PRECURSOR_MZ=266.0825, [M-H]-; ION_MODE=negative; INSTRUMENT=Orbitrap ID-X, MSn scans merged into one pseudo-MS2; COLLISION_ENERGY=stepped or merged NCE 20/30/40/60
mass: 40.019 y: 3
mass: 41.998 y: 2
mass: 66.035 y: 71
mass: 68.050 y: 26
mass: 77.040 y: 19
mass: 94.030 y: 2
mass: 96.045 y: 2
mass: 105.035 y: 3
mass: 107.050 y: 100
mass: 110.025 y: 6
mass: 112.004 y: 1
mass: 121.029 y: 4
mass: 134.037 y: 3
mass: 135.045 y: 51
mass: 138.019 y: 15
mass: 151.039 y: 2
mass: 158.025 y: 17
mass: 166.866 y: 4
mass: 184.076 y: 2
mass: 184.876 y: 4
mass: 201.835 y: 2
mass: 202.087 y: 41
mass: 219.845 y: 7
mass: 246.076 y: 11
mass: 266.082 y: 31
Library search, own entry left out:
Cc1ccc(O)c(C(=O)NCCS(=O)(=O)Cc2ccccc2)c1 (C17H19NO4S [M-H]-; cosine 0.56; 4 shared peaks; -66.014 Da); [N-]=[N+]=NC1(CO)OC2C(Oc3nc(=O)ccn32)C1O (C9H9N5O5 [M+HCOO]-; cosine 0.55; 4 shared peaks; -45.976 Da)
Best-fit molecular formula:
C13H14FNO4
Fragment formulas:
246.076 C13H12NO4-, 202.087 C12H12NO2-, 138.019 C6H4NO3-, 135.045 C8H7O2-, 107.050 C7H7O-, 77.040 C6H5-, 68.050 C4H6N-, 66.035 C4H4N-
Enter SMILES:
O(Cc1ccccc1)C(=O)N1CC(F)CC1C(=O)O
